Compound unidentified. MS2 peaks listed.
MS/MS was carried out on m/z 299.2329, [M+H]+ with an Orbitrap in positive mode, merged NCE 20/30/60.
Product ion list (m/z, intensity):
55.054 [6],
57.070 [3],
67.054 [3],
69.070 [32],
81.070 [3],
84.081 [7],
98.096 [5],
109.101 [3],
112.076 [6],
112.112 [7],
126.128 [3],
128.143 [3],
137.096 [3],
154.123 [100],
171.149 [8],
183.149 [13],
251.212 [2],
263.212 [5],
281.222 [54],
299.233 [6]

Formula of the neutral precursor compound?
C16H30N2O3
Can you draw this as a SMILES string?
C1CCN(C(=O)NCCC2(O)CCOCC2)CCC1(C)C
